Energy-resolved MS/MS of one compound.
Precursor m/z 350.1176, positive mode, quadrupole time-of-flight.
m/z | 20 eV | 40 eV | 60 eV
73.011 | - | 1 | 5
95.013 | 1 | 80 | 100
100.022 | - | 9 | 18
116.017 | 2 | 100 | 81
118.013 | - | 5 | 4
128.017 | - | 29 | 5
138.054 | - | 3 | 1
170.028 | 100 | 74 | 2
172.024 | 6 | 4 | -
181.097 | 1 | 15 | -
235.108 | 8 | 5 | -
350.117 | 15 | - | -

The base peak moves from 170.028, C7H8NO2S+, at the lowest energy to 95.013, C5H3O2+, at the highest.
1. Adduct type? [M+H]+
2. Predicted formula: C16H19N3O4S
3. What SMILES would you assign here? Cc1csc(=O)n1CCC(=O)N1CCN(C(=O)c2ccoc2)CC1
